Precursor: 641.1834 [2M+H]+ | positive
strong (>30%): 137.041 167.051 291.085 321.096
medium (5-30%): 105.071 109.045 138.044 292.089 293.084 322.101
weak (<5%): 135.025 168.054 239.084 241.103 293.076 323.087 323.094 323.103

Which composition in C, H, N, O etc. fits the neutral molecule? C17H17FO3S. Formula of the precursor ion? C34H35F2O6S2+. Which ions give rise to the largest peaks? 321.096 C17H18FO3S+; 291.085 C16H16FO2S+; 109.045 C7H6F+. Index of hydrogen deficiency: 9. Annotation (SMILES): O=S(CCc1ccccc1)Cc1cc(F)cc2c1OCOC2. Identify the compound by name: 6-fluoro-8-[(2-phenylethanesulfinyl)methyl]-2,4-dihydro-1,3-benzodioxine. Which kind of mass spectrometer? Bruker timsTOF Pro 2. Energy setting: 20/40/60 eV combined. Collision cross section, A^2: 239.2.
